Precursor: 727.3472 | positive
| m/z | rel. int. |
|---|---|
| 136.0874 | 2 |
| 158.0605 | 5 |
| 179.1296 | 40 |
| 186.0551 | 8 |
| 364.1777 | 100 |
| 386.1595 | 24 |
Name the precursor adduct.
[2M+H]+
Which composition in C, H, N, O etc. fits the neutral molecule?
C20H21N5O2
Structure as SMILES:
O=C(Cc1cc2ccccc2[nH]c1=O)N1CCCN(c2cccnn2)CC1
Which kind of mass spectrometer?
Bruker timsTOF Pro 2
Collision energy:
stepped 20/40/60 eV
CCS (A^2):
249.6
